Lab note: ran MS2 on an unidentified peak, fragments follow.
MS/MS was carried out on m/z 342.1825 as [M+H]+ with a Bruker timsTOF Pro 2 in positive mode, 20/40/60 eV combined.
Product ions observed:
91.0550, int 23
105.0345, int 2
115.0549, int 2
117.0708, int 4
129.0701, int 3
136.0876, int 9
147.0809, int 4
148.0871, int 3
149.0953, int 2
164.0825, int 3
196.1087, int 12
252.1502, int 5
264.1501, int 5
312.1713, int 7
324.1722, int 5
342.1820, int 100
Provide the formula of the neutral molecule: C19H23N3O3. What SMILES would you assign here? COC(=O)C1CCc2nnc(C3OCCC3c3ccccc3)n2CC1.
